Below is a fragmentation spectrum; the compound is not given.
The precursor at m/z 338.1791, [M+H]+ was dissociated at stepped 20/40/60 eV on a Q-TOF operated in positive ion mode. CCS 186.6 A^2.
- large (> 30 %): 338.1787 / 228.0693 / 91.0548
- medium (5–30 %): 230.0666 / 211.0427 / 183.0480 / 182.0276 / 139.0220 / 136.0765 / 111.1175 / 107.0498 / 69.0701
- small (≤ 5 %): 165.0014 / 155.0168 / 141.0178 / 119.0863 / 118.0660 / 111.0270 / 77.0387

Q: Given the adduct [M+H]+, what is the neutral mass? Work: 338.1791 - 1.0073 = 337.1718 Da.
Filtering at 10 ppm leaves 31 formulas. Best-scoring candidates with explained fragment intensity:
C18H27NO3S +2.0 ppm, 94%
C13H28ClN5OS +4.5 ppm, 60%
C19H20FN5 +4.6 ppm, 75%
C12H28N5O2PS +5.0 ppm, 92%
Fragment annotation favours C18H27NO3S, with a +2.0 ppm error and RDBE of 6.
Subformula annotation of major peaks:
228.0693 C10H14NO3S+, loss of C8H14
211.0427 C10H11O3S+, loss of C8H17N
182.0276 C8H8NO2S+, loss of C10H20O
139.0220 C7H7OS+, loss of C11H21NO2
136.0765 C8H10NO+, loss of C10H18O2S
111.1175 C8H15+, loss of C10H13NO3S
107.0498 C7H7O+, loss of C11H21NO2S
91.0548 C7H7+, loss of C11H21NO3S; benzyl/tropylium
69.0701 C5H9+, loss of C13H19NO3S
These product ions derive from CCS(=O)(=O)c1ccc(CC(=O)NC2C(C)CCCC2C)cc1, molecular formula C18H27NO3S.
Can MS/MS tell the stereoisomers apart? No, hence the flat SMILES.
